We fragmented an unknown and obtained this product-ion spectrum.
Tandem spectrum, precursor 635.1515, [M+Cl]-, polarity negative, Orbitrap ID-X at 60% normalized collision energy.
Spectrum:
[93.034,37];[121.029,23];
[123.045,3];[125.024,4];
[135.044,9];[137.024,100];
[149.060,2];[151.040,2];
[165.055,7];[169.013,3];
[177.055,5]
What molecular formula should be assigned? C30H32O13. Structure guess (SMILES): C1C2(O)OC3OC1(C)C1(OC4OC(COC(=O)c5ccccc5)C(O)C(O)C4O)CC2C31COC(=O)c1ccc(O)cc1. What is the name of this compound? Benzoyloxypaeoniflorin.
